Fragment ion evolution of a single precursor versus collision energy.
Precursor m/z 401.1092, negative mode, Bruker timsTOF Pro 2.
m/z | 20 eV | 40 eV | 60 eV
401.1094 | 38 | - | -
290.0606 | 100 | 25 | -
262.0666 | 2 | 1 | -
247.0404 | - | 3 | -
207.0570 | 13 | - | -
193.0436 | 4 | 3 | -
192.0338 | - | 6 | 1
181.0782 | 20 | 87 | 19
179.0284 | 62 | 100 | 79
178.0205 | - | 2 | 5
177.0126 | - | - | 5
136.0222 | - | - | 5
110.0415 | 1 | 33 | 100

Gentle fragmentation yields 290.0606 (C13H12N3O3S-) as the main ion, while stronger fragmentation makes 110.0415 (C6H5FN-) the main ion.
Question: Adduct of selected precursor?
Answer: [M-H]-
Question: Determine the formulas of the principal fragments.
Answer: 290.0606 C13H12N3O3S-; 207.0570 C10H8FN2O2-; 181.0782 C9H10FN2O-; 179.0284 C8H7N2OS-; 110.0415 C6H5FN-
Question: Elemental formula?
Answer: C19H19FN4O3S
Question: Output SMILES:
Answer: Cc1sc2ncn(CC(=O)N(C)CC(=O)Nc3ccc(F)cc3)c(=O)c2c1C
